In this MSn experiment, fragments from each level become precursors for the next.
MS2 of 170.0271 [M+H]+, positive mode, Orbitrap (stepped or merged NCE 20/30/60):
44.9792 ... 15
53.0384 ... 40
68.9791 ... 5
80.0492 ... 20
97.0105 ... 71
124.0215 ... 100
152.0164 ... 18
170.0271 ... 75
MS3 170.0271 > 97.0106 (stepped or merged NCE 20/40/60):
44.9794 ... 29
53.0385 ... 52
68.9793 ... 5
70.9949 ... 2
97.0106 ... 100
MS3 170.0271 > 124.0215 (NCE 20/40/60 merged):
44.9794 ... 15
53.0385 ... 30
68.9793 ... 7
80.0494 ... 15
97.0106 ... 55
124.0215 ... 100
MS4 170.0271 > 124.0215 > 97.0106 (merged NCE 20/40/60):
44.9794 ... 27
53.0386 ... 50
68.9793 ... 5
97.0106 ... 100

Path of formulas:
C7H8NO2S+ -(CH2O2)-> C6H6NS+ -(CHN)-> C5H5S+
FORMULA	C7H7NO2S
NAME	5-cyclopropyl-1,3-thiazole-4-carboxylic acid
SMILES	O=C(O)c1ncsc1C1CC1
